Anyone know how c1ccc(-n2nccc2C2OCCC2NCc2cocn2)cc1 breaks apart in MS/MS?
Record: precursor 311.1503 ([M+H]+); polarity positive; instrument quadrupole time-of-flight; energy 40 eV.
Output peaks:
Dominant (over 30%) at m/z 210.1034 [C13H12N3+]; 168.0813 [C12H10N+]; 167.0740 [C12H9N+]; 157.0769 [C10H9N2+]; 130.0659.
Intermediate (5 to 30%) at m/z 199.1106; 195.0921 [C13H11N2+]; 184.0909; 183.0916 [C12H11N2+]; 182.0842 [C12H10N2+]; 175.0875 [C10H11N2O+]; 145.0768 [C9H9N2+].
Collision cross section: 168.6
